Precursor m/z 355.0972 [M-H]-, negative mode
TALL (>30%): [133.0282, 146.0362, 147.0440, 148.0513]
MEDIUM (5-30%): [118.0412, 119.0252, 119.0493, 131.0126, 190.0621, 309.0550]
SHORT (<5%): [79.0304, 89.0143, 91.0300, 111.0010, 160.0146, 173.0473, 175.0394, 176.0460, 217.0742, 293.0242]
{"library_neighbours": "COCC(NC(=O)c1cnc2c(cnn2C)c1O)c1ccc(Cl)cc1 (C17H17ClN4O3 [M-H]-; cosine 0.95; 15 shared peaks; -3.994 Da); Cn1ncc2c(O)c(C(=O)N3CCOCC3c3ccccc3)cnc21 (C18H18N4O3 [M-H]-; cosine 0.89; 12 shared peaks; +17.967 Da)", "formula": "C18H17ClN4O2", "smiles": "Cn1ncc2c(O)c(C(=O)N3CCCC3c3ccc(Cl)cc3)cnc21", "instrument": "Bruker timsTOF Pro 2", "collision_energy": "60 eV", "ccs": "186.0"}
